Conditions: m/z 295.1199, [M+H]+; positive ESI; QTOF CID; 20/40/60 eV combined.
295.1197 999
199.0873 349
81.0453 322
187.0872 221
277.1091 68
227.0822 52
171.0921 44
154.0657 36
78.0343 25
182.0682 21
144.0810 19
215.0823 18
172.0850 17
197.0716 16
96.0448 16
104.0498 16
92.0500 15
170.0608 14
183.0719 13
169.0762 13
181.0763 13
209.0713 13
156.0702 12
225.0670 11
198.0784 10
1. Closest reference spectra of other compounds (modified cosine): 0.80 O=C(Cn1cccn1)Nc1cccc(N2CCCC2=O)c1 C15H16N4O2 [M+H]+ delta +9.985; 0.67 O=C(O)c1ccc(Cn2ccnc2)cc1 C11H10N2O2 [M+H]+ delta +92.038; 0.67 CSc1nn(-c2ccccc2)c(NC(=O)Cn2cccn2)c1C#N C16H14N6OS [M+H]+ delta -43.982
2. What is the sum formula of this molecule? C16H14N4O2
3. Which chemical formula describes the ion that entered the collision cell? C16H15N4O2+
4. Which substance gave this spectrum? 2-(1H-pyrazol-1-yl)-N-[3-(pyridin-2-yloxy)phenyl]acetamide
5. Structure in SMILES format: O=C(Cn1cccn1)Nc1cccc(Oc2ccccn2)c1
